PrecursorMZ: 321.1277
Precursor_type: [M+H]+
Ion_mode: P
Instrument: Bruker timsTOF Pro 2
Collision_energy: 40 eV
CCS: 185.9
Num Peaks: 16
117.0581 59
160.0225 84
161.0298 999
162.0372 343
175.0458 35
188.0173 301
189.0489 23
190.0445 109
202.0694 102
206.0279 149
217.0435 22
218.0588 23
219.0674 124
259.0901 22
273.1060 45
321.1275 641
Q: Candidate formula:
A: C16H20N2O3S
Q: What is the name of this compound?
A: N-[3-hydroxy-2-(hydroxymethyl)-2-methylpropyl]-N-methyl-5-(pyridin-3-yl)thiophene-2-carboxamide
Q: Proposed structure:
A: CN(CC(C)(CO)CO)C(=O)c1ccc(-c2cccnc2)s1
